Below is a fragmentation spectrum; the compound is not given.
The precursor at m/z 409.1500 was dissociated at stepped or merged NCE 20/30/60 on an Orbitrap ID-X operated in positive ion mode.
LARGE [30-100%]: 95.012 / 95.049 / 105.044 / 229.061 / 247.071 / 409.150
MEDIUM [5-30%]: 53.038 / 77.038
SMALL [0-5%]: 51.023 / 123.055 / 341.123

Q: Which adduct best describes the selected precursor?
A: [M+H]+
Q: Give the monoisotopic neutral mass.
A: 408.1434
Q: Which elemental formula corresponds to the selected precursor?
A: C21H21N4O5+
Q: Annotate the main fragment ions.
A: 229.061 C12H9N2O3+; 105.044 C6H5N2+; 95.012 C5H3O2+
Q: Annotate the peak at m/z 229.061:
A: C12H9N2O3+
Q: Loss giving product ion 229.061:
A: C9H12N2O2
Q: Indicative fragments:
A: 77.038 = phenyl
Q: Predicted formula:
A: C21H20N4O5
Q: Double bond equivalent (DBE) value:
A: 14
Q: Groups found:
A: amide; methoxy; benzene ring; piperazine; furan
Q: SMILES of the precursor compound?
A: COc1cc(=O)n(-c2ccccc2)nc1C(=O)N1CCN(C(=O)c2ccco2)CC1
